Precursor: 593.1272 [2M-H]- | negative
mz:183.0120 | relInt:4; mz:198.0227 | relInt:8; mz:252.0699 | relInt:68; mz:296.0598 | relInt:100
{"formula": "C13H15NO5S", "fragments": "296.0598 C13H14NO5S-, 252.0699 C12H14NO3S-, 198.0227 C8H8NO3S-, 183.0120 C8H7O3S-", "groups": "carboxylic acid; sulfonamide; benzene ring; pyrrolidine", "smiles": "C(=O)(O)C1CCN(S(=O)(=O)c2ccc3c(c2)CCO3)C1", "instrument": "Bruker timsTOF Pro 2", "collision_energy": "20/40/60 eV combined", "ccs": "220.1"}
